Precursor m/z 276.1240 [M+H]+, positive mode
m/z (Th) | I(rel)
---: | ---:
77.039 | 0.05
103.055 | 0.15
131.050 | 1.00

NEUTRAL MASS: 275.1158
FORMULA: C15H17NO4
PRECURSOR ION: C15H18NO4+
FRAGMENTS: 131.050 C9H7O+; 103.055 C8H7+; 77.039 C6H5+
DIAGNOSTIC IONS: 77.039 = phenyl
SMILES: O=C(O)CC1CN(Cc2coc3ccccc23)CCO1
INSTRUMENT: Bruker timsTOF Pro 2
COLLISION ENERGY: 40 eV
